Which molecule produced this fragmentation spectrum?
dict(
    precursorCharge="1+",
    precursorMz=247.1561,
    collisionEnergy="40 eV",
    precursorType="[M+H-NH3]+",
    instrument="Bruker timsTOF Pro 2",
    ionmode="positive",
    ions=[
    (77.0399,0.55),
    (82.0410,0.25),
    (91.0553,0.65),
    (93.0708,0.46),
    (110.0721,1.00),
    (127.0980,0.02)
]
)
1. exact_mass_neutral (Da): 263.1746
2. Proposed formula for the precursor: C13H19N4O+
3. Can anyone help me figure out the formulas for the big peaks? 110.0721 C5H8N3+; 91.0553 C7H7+; 77.0399 C6H5+
4. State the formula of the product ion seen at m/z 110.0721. C5H8N3+
5. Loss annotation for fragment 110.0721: C8H11NO
6. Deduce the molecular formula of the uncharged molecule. C13H21N5O
7. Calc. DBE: 6
8. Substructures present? amide; primary amine
9. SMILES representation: CCn1ncc(CNC(=O)C2CC3CC(N)C3C2)n1
